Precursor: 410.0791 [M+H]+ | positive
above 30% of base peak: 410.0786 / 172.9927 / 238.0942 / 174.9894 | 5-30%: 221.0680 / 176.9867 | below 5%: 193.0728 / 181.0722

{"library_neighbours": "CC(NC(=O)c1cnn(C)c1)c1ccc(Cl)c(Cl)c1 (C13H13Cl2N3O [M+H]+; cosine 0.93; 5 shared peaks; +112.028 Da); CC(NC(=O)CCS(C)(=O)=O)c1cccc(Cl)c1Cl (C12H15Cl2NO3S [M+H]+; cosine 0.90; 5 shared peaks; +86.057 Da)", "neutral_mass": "409.0708", "formula": "C17H17Cl2N5O3", "smiles": "CC(NC(=O)Cn1cnc2c1c(=O)n(C)c(=O)n2C)c1ccc(Cl)cc1Cl", "instrument": "Bruker timsTOF Pro 2", "collision_energy": "20 eV", "ccs": "192.6"}
